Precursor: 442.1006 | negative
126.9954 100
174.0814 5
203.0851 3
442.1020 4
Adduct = [M-H]-
Candidate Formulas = C14H21Cl2F6N5 (+0.1 ppm), C22H22ClN3O3S (+1.9 ppm), C20H18F5N3OS (-2.7 ppm); 282 CHNOPSFCl formulas within 10 ppm
Formula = C22H22ClN3O3S
Precursor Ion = C22H21ClN3O3S-
Fragments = 126.9954 C6H4ClO-
Smiles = Cc1nc(COc2ccc(Cl)cc2)sc1C(=O)N1CCN(c2ccc(O)cc2)CC1
Instrument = Bruker timsTOF Pro 2
Collision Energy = 20/40/60 eV combined
Ccs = 226.5
